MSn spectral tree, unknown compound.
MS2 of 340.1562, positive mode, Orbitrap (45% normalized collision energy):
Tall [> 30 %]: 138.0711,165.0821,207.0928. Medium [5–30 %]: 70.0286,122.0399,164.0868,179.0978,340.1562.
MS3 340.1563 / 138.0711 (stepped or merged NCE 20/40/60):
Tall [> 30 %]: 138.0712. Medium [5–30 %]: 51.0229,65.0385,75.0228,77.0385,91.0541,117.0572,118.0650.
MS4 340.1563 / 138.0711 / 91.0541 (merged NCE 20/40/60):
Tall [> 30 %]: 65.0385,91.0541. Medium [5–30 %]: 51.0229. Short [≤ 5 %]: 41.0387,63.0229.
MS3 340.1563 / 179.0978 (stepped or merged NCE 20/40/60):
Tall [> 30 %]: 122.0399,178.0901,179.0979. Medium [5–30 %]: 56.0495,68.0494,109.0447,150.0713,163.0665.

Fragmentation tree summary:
C18H19FN5O+, minus C10H10N4O gives C8H9FN+, minus CH2FN gives C7H7+
C18H19FN5O+, minus C8H7N3O gives C10H12FN2+
ADDUCT	[M+H]+
FORMULA	C18H18FN5O
SMILES	Cc1cn2nc(C(=O)N3CCN(c4ccccc4F)CC3)ccc2n1
NAME	1-(2-fluorophenyl)-4-{2-methylimidazo[1,2-b]pyridazine-6-carbonyl}piperazine
